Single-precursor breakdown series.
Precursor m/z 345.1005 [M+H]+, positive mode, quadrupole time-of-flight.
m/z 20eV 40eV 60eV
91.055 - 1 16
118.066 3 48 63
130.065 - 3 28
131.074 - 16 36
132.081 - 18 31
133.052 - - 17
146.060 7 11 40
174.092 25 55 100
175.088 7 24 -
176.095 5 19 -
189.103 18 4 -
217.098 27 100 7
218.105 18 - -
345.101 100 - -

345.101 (C18H18ClN2O3+) dominates at low energy and 174.092 (C11H12NO+) at high energy.
fragments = 218.105 C12H14N2O2+; 217.098 C12H13N2O2+; 189.103 C11H13N2O+; 176.095 C10H12N2O+; 174.092 C11H12NO+; 146.060 C9H8NO+; 132.081 C9H10N+; 131.074 C9H9N+
formula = C18H17ClN2O3
smiles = NC(=O)c1cccc2c1CCCN2C(=O)COc1ccccc1Cl
